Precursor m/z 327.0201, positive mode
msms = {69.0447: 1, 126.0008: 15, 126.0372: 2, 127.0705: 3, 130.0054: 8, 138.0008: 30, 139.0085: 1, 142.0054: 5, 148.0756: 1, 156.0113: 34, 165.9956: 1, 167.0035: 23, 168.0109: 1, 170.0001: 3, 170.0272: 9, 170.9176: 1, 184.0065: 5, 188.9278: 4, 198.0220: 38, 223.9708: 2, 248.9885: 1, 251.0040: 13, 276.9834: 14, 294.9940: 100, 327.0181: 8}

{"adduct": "[M+H]+", "formula": "C13H11ClN2O4S", "precursor_ion": "C13H12ClN2O4S+", "fragments": "294.9940 C12H8ClN2O3S+, 276.9834 C12H6ClN2O2S+, 251.0040 C11H8ClN2OS+, 198.0220 C8H8NO3S+, 170.0272 C7H8NO2S+, 156.0113 C6H6NO2S+, 138.0008 C6H4NOS+, 126.0008 C5H4NOS+", "smiles": "Clc1cncc(OCC(=O)Nc2ccsc2C(=O)OC)c1", "instrument": "Orbitrap ID-X", "collision_energy": "NCE 30"}
